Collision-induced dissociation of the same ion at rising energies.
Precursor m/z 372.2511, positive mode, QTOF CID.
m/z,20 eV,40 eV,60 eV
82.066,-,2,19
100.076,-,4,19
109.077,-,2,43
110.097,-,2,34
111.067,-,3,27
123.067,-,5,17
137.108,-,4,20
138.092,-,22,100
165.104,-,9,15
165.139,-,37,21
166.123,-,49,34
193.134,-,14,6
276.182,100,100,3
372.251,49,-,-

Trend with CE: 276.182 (C14H22N5O+) dominant early, 138.092 (C8H12NO+) dominant late.
adduct	[M+H]+
fragments	276.182 C14H22N5O+, 166.123 C10H16NO+, 165.139 C10H17N2+, 165.104 C9H13N2O+, 138.092 C8H12NO+, 137.108 C8H13N2+, 123.067 C5H7N4+, 111.067 C4H7N4+
formula	C19H29N7O
smiles	Cc1cc(C)n(Cc2nnc(N3CCC(N4CCCCC4=O)CC3)n2C)n1
